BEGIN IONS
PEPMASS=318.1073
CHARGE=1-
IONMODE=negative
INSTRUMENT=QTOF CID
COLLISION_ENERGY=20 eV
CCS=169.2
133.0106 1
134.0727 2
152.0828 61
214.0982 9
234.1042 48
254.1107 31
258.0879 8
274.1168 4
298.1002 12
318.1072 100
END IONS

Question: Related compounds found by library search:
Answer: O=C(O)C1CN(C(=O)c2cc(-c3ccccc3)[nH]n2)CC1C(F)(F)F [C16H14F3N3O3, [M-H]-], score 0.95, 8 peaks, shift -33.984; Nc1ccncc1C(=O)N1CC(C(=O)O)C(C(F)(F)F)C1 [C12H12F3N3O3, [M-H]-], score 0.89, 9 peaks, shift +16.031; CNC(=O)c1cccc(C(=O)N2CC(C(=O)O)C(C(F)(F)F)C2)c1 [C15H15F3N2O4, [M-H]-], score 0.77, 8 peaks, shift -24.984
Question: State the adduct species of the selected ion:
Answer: [M-H]-
Question: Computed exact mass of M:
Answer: 319.1144
Question: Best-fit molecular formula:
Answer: C13H16F3N3O3
Question: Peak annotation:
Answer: 298.1002 C13H14F2N3O3-, 254.1107 C12H14F2N3O-, 234.1042 C12H13FN3O-, 214.0982 C12H12N3O-, 152.0828 C7H10N3O-
Question: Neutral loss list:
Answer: FH (hydrogen fluoride) to 298.1002
Question: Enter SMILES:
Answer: CC(C)c1cc(C(=O)N2CC(C(=O)O)C(C(F)(F)F)C2)n[nH]1
